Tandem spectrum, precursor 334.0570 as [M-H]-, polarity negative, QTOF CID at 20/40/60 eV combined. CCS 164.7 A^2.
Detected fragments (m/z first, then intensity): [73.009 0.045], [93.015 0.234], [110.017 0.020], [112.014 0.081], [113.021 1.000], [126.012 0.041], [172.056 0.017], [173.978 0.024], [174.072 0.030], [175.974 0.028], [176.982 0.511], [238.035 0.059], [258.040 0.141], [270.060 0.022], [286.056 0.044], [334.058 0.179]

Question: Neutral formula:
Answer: C13H15F2NO5S
Question: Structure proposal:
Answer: O=S(=O)(c1cccc(F)c1F)N1CCCC1(COC)C(=O)O
